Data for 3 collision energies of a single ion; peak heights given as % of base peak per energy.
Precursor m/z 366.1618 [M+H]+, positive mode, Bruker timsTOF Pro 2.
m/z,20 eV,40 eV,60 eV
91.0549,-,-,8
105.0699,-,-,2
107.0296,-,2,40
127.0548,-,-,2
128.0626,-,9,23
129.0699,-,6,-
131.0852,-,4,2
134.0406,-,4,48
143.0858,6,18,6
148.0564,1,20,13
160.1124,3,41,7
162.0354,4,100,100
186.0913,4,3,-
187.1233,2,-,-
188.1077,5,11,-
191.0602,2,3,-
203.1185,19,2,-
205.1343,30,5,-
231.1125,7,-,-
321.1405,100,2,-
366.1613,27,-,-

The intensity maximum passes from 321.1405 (C20H18FN2O+) at low energy to 162.0354 (C9H5FNO+) at high energy.
Question: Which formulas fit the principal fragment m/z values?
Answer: 321.1405 C20H18FN2O+, 162.0354 C9H5FNO+, 160.1124 C11H14N+, 143.0858 C11H11+, 134.0406 C8H5FN+
Question: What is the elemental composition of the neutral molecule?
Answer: C21H20FN3O2
Question: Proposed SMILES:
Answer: NC(=O)C1(c2ccccc2)CCN(C(=O)c2cc3cc(F)ccc3[nH]2)CC1
